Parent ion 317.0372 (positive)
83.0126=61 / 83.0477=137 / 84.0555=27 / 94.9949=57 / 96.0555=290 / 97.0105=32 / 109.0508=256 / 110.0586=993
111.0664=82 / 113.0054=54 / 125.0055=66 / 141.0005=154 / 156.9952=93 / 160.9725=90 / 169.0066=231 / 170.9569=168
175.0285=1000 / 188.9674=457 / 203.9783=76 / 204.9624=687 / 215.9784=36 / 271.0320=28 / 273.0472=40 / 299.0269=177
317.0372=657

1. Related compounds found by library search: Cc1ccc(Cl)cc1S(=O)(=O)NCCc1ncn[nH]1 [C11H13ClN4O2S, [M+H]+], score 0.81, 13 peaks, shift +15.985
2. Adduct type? [M+H]+
3. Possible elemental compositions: C10H12N4O4S2 (-0.2 ppm), C16H10FO4P (-0.5 ppm), C12H7F3N2O5 (-2.5 ppm), C10H7ClF2N6O2 (+3.8 ppm); 43 CHNOPSFCl formulas within 5 ppm
4. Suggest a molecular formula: C10H12N4O4S2
5. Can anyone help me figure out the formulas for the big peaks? 204.9624 C6H5O4S2+, 175.0285 C4H7N4O2S+, 110.0586 C4H6N4+
6. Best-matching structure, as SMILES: Cc1cc(S(=O)(=O)NCCc2ncn[nH]2)sc1C(=O)O
7. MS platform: Orbitrap ID-X
8. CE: NCE 30%
